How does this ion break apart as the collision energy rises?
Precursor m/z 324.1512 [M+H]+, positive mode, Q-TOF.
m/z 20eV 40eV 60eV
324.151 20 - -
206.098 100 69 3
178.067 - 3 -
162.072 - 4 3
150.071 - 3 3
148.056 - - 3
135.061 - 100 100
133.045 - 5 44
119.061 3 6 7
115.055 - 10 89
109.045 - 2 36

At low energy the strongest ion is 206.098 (C12H13FNO+), but at high energy 135.061 (C9H8F+) outgrows it.
{"fragments": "206.098 C12H13FNO+, 135.061 C9H8F+, 133.045 C9H6F+, 115.055 C9H7+, 109.045 C7H6F+", "formula": "C19H18FN3O", "name": "N-[2-(1H-1,3-benzodiazol-1-yl)ethyl]-1-(4-fluorophenyl)cyclopropane-1-carboxamide", "smiles": "O=C(NCCn1cnc2ccccc21)C1(c2ccc(F)cc2)CC1"}
